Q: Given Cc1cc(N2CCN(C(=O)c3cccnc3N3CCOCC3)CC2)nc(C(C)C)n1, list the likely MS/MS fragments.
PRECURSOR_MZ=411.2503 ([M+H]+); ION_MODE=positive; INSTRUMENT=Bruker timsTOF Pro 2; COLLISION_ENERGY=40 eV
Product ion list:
- +++, > 30 %: 191.0821 [C10H11N2O2+] / 161.0714 [C9H9N2O+] / 145.0765 [C9H9N2+]
- ++, 5–30 %: 411.2494 [C22H31N6O2+] / 173.0714 [C10H9N2O+] / 163.0870 [C9H11N2O+] / 133.0766 [C8H9N2+]
- +, ≤ 5 %: 147.0557 [C8H7N2O+] / 92.0497
